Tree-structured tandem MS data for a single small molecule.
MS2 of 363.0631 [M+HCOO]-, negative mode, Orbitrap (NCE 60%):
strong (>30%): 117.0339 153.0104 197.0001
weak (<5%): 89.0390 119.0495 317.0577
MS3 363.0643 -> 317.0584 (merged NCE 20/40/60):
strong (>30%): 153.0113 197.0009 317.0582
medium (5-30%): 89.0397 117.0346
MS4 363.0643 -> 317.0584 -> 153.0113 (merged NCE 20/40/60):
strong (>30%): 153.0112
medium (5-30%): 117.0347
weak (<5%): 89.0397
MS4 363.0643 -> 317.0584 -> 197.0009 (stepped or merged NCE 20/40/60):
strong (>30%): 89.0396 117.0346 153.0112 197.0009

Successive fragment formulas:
C18H16ClO6- -(CH2O2)-> C17H14ClO4- -(C9H8O3)-> C8H6ClO-
C18H16ClO6- -(CH2O2)-> C17H14ClO4- -(C8H8O)-> C9H6ClO3-
Q: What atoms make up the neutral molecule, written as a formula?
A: C17H15ClO4
Q: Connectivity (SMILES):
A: O=C(C=Cc1ccc(Cl)c(O)c1)OCCc1cccc(O)c1
